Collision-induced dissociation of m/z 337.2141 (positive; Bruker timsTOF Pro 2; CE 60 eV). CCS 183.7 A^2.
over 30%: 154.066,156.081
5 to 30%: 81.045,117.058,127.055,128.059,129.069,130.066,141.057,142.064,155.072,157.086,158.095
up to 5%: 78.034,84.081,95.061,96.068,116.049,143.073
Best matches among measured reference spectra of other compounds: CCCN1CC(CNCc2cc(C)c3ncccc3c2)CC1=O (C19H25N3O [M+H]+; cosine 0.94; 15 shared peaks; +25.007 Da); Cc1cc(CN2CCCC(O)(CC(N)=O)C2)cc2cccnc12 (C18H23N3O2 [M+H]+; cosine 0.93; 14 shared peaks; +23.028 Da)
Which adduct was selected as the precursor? [M+H]+
Provide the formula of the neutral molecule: C19H24N6
Assigned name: (3R,4S)-N,N-dimethyl-1-[(8-methylquinolin-6-yl)methyl]-4-(1H-1,2,3-triazol-1-yl)pyrrolidin-3-amine
Compound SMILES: Cc1cc(CN2CC(N(C)C)C(n3ccnn3)C2)cc2cccnc12
